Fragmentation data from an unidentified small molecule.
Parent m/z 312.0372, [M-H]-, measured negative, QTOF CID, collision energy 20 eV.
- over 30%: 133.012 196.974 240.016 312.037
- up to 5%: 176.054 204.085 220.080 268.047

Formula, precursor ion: C13H14NO4S2-
Peak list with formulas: 240.016 C10H10NO2S2-; 196.974 C8H5O2S2-; 133.012 C8H5S-
Determine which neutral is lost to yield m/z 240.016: C3H4O2
Formula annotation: C13H15NO4S2
Sum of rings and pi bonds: 7
Moieties: carboxylic acid; sulfonamide; benzene ring; thiophene
Translate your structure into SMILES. CCN(C(C)C(=O)O)S(=O)(=O)c1csc2ccccc12
